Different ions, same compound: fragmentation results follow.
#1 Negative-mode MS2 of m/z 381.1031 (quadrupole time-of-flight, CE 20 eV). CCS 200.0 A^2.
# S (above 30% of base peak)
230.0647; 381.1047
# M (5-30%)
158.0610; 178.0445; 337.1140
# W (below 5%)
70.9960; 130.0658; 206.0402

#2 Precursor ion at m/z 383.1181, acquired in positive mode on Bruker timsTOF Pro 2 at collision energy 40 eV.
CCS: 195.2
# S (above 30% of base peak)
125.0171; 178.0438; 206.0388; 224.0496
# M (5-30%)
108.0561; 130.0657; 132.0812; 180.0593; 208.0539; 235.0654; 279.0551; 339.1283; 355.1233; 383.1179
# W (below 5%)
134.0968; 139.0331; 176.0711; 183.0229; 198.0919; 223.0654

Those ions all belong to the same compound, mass 382.1104 from 381.1031 as [M-H]-, 382.1108 from 383.1181 as [M+H]+.
- Elemental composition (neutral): C19H18N4O3S
- Fragment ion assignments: from the [M+H]+ precursor, 206.0388 C9H8N3OS+, 180.0593 C8H10N3S+, 178.0438 C8H8N3S+, 132.0812 C9H10N+, 125.0171 C5H5N2S+
- In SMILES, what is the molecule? c1cccc2c1CN(C(=O)c1sc(-c3cnn(C)c3)nc1C)C(C(=O)O)C2
